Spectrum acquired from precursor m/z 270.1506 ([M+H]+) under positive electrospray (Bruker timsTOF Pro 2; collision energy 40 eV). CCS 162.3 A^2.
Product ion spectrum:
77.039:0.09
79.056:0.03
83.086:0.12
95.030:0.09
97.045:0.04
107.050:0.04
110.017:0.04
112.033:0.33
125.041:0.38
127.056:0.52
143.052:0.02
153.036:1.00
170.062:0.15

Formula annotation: C14H20FNO3
Q: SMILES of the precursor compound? COc1cc(C(=O)NC(C)(C)C(C)(C)O)ccc1F
What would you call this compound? 4-fluoro-N-(3-hydroxy-2,3-dimethylbutan-2-yl)-3-methoxybenzamide
